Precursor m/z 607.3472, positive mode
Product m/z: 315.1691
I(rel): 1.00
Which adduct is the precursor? [2M+Na]+. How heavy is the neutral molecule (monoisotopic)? 292.1787. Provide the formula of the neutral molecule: C16H24N2O3. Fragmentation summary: 315.1691 C16H24N2NaO3+. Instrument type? Bruker timsTOF Pro 2. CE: 60 eV. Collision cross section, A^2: 262.8.
